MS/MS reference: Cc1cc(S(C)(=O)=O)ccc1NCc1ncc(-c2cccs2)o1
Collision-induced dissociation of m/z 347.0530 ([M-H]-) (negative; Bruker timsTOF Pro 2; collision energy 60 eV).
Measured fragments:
mz,intensity,formula
65.9991,100,C3NO-
82.9961,76,C4H3S-
66.0026,13,
107.9898,3,
163.0017,2,
